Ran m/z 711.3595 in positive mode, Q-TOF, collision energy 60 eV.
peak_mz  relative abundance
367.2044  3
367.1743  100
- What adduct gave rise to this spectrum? [2M+Na]+
- Identify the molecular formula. C18H24N4O3
- Which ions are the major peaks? 367.1743 C18H24N4NaO3+
